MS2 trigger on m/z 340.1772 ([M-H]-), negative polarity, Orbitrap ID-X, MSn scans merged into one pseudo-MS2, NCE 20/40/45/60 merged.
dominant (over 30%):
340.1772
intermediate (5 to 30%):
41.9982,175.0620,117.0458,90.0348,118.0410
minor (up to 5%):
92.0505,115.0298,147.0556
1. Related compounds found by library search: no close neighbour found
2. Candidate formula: C18H23N5O2
3. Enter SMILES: n1nc2cc(C(=O)NC3CC(=O)N(C4CCCCC4)C3)ccc2n1C
